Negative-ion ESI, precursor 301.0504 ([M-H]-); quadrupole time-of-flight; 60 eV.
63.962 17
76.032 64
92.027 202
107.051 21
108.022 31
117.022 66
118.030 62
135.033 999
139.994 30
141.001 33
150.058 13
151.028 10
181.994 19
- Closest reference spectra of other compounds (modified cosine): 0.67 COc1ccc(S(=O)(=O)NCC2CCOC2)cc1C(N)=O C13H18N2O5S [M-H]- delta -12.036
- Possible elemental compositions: C11H14N2O6S (+1.4 ppm), C12H15O7P (+7.1 ppm), C9H17ClFN2O4P (-7.2 ppm), C11H15ClN4O2S (-9.1 ppm); 71 CHNOPSFCl formulas within 10 ppm
- What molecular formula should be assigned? C11H14N2O6S
- Write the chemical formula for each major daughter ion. 135.033 C7H5NO2-, 117.022 C7H3NO-, 76.032 C6H4-
- Which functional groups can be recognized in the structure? ester, amide, methoxy, sulfonamide, benzene ring
- Resolved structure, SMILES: COC(=O)CNS(=O)(=O)c1ccc(OC)c(C(N)=O)c1
